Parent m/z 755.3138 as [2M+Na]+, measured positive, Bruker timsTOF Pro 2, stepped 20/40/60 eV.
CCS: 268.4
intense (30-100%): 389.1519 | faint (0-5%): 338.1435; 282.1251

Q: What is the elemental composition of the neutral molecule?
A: C18H26N2O4S
